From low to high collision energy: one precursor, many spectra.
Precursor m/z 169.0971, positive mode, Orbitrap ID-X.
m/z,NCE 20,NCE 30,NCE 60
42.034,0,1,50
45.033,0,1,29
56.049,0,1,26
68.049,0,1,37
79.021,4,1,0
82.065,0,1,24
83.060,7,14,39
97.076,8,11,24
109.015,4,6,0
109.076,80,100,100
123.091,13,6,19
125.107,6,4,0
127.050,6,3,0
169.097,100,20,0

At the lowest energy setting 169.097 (C8H13N2O2+) is the base peak; at the highest, 109.076 (C6H9N2+) is.
Question: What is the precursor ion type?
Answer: [M+H]+
Question: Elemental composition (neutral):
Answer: C8H12N2O2
Question: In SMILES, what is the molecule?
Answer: CC(CC(=O)O)c1cnn(C)c1
Question: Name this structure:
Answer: 3-(1-methyl-1H-pyrazol-4-yl)butanoic acid
